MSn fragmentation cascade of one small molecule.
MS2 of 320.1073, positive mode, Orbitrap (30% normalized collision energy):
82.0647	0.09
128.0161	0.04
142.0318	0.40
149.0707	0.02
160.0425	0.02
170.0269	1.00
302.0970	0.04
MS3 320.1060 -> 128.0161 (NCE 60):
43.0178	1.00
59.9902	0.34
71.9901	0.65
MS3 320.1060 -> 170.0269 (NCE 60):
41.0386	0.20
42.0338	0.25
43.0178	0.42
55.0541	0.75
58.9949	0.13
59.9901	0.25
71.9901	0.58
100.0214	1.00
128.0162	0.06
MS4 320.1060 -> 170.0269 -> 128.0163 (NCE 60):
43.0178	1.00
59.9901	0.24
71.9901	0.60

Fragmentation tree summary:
C15H18N3O3S+ -(C10H12N2O2)-> C5H6NOS+
C15H18N3O3S+ -(C8H10N2O)-> C7H8NO2S+ -(C2H2O)-> C5H6NOS+
1. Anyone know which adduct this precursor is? [M+H]+
2. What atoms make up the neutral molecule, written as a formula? C15H17N3O3S
3. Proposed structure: CC(=O)Nc1ccc(NC(=O)CSc2nc(C)c(C)o2)cc1
